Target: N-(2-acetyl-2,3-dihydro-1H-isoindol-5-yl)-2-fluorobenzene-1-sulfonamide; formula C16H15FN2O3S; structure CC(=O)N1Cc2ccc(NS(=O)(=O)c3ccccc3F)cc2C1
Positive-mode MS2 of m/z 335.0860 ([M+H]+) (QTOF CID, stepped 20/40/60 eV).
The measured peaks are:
tall (above 30% of base peak)	176.0954 335.0864 [C16H16FN2O3S+]
medium (5-30%)	106.0659 107.0734 [C7H9N+] 132.0695 133.0770 134.0843 [C8H10N2+] 175.0877 264.0497 [C13H11FNO2S+] 293.0759 [C14H14FN2O2S+]
Collision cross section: 183.1
